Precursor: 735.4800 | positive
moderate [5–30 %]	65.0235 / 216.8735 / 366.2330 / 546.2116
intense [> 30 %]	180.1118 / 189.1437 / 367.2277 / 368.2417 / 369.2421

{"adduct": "[2M+H]+", "neutral_mass": "367.2372", "formula": "C21H29N5O", "fragments": "368.2417 C21H30N5O+; 180.1118 C9H14N3O+", "rdbe": "10", "smiles": "CCC(C)n1ncc(NC(=O)N2CCCN3c4ccccc4CC3C2)c1C", "instrument": "Bruker timsTOF Pro 2", "collision_energy": "40 eV", "ccs": "259.4"}
